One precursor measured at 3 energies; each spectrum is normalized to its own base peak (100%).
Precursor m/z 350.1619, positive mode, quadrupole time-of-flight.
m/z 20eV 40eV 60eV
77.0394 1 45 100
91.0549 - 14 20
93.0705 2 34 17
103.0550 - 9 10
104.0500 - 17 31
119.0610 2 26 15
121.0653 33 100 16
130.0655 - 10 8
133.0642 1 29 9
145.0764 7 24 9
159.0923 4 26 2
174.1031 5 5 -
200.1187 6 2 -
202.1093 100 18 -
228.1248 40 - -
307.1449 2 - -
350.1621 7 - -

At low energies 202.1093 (C10H12N5+) dominates the spectrum; 77.0394 (C6H5+) does so at high energies.
- In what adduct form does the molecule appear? [M+H]+
- Which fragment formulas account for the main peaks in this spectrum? 228.1248 C12H14N5+; 202.1093 C10H12N5+; 133.0642 C9H9O+; 121.0653 C8H9O+; 104.0500 C7H6N+; 103.0550 C8H7+; 93.0705 C7H9+; 91.0549 C7H7+
- Identify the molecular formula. C19H19N5O2
- SMILES: CC(Oc1ccccc1)C(=O)Nc1ccccc1-c1nnnn1C1CC1
